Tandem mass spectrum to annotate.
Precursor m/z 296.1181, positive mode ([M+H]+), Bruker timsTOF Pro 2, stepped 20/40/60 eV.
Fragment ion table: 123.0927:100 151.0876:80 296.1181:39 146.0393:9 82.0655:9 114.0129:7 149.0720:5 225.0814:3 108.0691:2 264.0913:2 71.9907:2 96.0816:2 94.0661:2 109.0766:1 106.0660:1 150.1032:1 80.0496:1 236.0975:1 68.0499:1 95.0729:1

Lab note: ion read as [M+H]+, so M = 296.1181 - 1.0073 = 295.1108 Da.
Mass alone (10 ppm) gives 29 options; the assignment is C12H17N5O2S, error +1.8 ppm, RDBE 7.
Taking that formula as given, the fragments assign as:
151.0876 C8H11N2O+, loss of C4H7N3OS
149.0720 C8H9N2O+, loss of C4H9N3OS
146.0393 C4H8N3OS+, loss of C8H10N2O
123.0927 C7H11N2+, loss of C5H7N3O2S
114.0129 C3H4N3S+, loss of C9H14N2O2
Here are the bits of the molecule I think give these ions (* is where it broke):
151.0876 *C(=O)Cc1c(C)nn(C)c1C
149.0720 *C(=O)Cc1c(C)nn(C)c1C
146.0393 *Nc1nc(COC)ns1
123.0927 *Cc1c(C)nn(C)c1C
Verdict: COCc1nsc(NC(=O)Cc2c(C)nn(C)c2C)n1 (formula C12H17N5O2S).
